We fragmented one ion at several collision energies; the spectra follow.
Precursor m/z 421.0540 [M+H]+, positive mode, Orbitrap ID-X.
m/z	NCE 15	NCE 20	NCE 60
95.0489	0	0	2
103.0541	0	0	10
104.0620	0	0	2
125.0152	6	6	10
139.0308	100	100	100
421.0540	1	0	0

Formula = C20H18Cl2N2O2S
Smiles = Cc1cc(Cl)ccc1CN(Cc1ccc(Cl)cc1)Cc1ccc([N+](=O)[O-])s1
